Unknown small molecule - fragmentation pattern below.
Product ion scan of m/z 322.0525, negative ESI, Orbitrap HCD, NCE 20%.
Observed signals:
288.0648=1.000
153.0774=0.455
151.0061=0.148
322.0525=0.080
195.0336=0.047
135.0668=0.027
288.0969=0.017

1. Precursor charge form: [M-H]-
2. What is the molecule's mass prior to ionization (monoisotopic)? 323.0608
3. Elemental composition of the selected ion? C13H13ClN5OS-
4. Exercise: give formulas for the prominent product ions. 153.0774 C6H9N4O-
5. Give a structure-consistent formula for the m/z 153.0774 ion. C6H9N4O-
6. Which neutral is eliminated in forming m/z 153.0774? C7H4ClNS
7. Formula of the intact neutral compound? C13H14ClN5OS
8. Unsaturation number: 9
9. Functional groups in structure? amide, aniline nitrogen, benzene ring, pyrazole, aryl chloride
10. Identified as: N-(4-chlorophenyl)-2-[(1,3-dimethyl-1H-pyrazol-4-yl)carbonyl]hydrazinecarbothioamide
11. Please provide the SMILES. C(=O)(NNC(=S)Nc1ccc(Cl)cc1)c1cn(C)nc1C
